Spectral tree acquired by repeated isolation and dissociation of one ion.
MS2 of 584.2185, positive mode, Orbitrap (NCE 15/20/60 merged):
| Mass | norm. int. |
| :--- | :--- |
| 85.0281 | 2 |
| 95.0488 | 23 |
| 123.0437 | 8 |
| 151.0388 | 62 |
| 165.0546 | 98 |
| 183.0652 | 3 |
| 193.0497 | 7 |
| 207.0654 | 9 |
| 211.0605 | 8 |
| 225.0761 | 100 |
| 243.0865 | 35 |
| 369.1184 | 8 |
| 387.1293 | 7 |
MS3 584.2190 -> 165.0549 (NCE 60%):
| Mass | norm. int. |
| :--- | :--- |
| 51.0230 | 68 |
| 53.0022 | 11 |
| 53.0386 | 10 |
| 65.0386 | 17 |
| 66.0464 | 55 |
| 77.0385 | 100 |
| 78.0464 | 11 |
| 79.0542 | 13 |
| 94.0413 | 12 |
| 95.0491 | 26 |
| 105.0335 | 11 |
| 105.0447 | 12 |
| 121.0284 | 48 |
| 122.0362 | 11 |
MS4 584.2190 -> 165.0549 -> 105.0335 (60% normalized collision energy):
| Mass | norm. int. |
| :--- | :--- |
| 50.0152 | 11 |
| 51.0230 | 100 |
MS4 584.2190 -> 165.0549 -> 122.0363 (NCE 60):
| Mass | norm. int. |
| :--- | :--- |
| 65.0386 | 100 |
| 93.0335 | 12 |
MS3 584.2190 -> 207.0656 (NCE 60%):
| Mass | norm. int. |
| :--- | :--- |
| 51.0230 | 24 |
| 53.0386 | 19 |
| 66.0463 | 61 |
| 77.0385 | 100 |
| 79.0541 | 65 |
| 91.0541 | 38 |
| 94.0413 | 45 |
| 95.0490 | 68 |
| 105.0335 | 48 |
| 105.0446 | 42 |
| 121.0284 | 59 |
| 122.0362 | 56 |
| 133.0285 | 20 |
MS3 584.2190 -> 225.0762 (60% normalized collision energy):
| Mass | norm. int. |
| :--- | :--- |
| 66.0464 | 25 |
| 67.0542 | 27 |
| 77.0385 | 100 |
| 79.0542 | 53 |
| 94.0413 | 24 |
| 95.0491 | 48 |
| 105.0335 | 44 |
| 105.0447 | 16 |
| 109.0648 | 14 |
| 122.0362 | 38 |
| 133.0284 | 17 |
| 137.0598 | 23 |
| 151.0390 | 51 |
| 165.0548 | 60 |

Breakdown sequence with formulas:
C23H38NO16+ -(C14H29NO13)-> C9H9O3+ -(C2H4O2)-> C7H5O+
C23H38NO16+ -(C14H29NO13)-> C9H9O3+ -(C2H3O)-> C7H6O2+
C23H38NO16+ -(C12H27NO12)-> C11H11O4+
C23H38NO16+ -(C12H25NO11)-> C11H13O5+
State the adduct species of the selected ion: [M+NH4]+. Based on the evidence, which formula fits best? C23H34O16. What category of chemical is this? Lipids and lipid-like molecules > Prenol lipids > Terpene glycosides. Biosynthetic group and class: Terpenoids > Monoterpenoids. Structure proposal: O1C(CO)C(O)C(O)C(O)C1OC1OC=C(C(=O)OC)C(CC(=O)OC2OC(CO)C(O)C(O)C2O)C1=CC. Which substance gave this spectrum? Methyl glucooleoside.
